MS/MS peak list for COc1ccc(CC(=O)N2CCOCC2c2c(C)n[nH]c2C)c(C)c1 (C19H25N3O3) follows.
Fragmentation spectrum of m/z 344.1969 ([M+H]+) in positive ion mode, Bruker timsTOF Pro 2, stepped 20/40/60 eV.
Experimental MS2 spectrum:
MZ | I
--- | ---
79.054 | 4
86.060 | 35
91.055 | 5
97.077 | 4
103.055 | 3
105.071 | 4
135.081 | 100
139.087 | 13
206.118 | 22
248.128 | 5
344.197 | 61
